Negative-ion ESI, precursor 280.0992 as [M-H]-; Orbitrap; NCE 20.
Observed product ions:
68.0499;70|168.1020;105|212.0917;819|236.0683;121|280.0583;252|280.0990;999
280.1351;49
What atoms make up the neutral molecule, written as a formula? C11H17F2NO5. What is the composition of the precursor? C11H16F2NO5-. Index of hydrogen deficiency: 3. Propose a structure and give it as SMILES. CC(C)(C)OC(=O)N1CC(OC(F)F)CC1C(=O)O.
